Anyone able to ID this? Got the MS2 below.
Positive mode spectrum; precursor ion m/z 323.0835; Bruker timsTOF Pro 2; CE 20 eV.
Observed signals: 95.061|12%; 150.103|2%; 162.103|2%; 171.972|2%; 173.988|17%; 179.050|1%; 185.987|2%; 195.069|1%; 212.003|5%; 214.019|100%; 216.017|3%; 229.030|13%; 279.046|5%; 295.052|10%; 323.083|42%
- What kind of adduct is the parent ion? [M+H]+
- Elemental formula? C15H16Cl2N4
- In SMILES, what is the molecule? Clc1ccc(N2CCC(NCc3cncnc3)C2)c(Cl)c1
